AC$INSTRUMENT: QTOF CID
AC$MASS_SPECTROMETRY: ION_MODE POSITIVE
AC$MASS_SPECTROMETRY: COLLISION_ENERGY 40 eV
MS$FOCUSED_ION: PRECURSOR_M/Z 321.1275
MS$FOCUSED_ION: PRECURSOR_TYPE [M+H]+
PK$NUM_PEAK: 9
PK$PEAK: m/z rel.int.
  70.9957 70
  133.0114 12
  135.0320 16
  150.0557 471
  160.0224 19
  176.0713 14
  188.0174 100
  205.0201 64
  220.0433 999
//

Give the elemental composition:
C16H20N2O3S
Enter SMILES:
COc1cc(-c2nc(CN3CCOCC3C)cs2)ccc1O
